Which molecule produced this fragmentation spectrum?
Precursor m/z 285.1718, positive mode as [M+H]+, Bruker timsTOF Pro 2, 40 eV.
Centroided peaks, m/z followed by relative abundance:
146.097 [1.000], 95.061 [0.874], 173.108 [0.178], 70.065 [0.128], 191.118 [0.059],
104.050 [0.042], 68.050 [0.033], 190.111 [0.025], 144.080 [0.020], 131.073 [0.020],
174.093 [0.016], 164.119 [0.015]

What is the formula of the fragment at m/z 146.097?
C10H12N+
What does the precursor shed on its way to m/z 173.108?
C5H8N2O
Suggest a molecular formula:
C16H20N4O
How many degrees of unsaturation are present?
9
Best-matching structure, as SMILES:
Cc1c[nH]nc1CNC1CCCN(c2ccccc2)C1=O
Which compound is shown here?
3-{[(4-methyl-1H-pyrazol-3-yl)methyl]amino}-1-phenylpiperidin-2-one
